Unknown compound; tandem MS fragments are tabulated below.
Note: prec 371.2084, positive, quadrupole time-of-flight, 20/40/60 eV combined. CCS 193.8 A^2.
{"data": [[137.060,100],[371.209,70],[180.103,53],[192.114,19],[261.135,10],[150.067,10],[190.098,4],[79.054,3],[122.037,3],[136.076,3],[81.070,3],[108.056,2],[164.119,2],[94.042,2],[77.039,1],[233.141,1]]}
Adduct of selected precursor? [M+H]+
What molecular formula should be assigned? C20H26N4O3
Compound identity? 4-(5-ethyl-3-methylfuran-2-carbonyl)-2-[2-(pyrrolidin-1-yl)pyrimidin-4-yl]morpholine
Structure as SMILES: CCc1cc(C)c(C(=O)N2CCOC(c3ccnc(N4CCCC4)n3)C2)o1
